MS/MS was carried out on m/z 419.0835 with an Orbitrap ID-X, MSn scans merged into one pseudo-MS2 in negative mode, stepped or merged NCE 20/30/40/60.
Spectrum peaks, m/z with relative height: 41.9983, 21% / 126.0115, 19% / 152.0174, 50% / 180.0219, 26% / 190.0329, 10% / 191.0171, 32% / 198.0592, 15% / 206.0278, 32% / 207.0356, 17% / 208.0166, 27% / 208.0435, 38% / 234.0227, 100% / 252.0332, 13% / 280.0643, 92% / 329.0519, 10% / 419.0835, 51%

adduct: [M-H]-
formula: C20H21ClN2O4S
groups: ester, amide, lactam, benzene ring, thiophene, aryl chloride
smiles: CCOC(=O)c1c(NC(=O)C2CC(=O)N(c3ccc(Cl)cc3)C2)sc(C)c1C
